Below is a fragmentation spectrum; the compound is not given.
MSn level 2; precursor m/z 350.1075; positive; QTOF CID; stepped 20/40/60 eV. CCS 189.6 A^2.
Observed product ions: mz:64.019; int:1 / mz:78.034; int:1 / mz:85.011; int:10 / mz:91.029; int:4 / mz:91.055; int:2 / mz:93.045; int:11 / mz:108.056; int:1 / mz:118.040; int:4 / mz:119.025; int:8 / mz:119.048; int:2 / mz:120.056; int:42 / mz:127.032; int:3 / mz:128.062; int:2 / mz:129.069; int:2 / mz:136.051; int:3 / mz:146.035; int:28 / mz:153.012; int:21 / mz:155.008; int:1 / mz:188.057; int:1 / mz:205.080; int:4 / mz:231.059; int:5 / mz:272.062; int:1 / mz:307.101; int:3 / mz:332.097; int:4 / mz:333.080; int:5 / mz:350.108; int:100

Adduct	[M+H]+
Formula	C18H15N5OS
Smiles	Cc1sc(NC(=O)c2ccc3nncn3c2)nc1Cc1ccccc1
Name	N-(4-benzyl-5-methyl-1,3-thiazol-2-yl)-[1,2,4]triazolo[4,3-a]pyridine-6-carboxamide
